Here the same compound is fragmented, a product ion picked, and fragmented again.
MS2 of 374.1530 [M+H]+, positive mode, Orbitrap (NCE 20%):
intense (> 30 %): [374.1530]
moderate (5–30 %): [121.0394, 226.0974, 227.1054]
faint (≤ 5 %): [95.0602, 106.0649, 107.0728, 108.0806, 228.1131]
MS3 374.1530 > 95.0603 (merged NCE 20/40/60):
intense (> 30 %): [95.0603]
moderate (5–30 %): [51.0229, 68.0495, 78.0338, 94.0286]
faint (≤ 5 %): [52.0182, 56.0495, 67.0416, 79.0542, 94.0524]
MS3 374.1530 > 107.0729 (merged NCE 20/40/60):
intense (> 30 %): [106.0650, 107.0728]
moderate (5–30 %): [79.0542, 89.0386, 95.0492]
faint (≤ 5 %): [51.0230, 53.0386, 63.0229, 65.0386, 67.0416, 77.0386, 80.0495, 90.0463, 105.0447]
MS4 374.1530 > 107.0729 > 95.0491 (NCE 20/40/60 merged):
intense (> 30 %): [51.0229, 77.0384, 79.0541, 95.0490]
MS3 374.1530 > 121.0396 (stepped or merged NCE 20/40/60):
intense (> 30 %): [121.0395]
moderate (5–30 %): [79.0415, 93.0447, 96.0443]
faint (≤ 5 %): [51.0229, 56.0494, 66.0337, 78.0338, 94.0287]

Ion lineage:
C19H24N3O3S+ -(C14H17NO3S)-> C5H7N2+
C19H24N3O3S+ -(C12H15N2O3S)-> C7H9N+
C19H24N3O3S+ -(C13H19NO2S)-> C6H5N2O+
formula	C19H23N3O3S
smiles	O=C(Nc1cccnc1)Nc1cccc(CS(=O)(=O)C2CCCCC2)c1
